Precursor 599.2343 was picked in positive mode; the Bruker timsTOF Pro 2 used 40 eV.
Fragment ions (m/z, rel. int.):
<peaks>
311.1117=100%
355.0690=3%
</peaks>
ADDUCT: [2M+Na]+
FORMULA: C14H16N4O3
GROUPS: amide; methoxy; benzene ring; pyrazole
SMILES: COc1ccc(NC(C)=O)cc1NC(=O)c1cnn(C)c1
